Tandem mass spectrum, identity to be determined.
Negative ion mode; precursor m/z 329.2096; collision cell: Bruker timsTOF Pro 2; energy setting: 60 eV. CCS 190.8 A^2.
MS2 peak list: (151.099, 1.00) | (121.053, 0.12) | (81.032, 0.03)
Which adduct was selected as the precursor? [M-H]-
Determine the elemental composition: C17H26N6O
Best-matching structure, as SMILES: CCc1nn(C)c(CC)c1CC(=O)N1CCCCC1c1nc[nH]n1
